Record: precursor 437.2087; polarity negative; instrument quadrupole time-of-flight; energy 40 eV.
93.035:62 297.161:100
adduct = [M+HCOO]-
formula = C24H28N2O3
fragments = 297.161 C18H21N2O2-, 93.035 C6H5O-
smiles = O=C(NCc1ccc(COc2ccccc2)cc1)C1CCN(C(=O)C2CC2)CC1
